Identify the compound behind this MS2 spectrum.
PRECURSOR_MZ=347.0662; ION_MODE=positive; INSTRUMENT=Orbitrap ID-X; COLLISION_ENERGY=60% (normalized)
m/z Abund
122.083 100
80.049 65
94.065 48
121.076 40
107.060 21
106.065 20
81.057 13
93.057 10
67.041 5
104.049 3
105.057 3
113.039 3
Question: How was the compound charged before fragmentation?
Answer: [M+H-H2O]+
Question: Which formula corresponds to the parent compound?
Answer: C14H15F3N2O4S
Question: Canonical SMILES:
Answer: OC(CNS(=O)(=O)c1ccc(OC(F)(F)F)cc1)c1cccn1C
